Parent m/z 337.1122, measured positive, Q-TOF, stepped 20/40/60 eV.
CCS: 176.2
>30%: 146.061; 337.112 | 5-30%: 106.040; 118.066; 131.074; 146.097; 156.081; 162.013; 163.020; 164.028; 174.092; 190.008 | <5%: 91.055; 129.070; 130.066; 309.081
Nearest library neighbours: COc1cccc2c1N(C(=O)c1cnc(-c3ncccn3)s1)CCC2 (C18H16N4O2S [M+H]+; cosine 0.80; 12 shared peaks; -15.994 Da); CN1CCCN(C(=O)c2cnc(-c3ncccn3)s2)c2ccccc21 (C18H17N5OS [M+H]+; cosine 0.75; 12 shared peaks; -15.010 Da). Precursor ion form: [M+H]+. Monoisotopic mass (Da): 336.1045. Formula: C18H16N4OS. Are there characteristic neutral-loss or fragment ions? 91.055 = benzyl/tropylium. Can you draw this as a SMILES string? c1(-c2ncccn2)ncc(C(=O)N2CCCc3cccc(C)c32)s1.
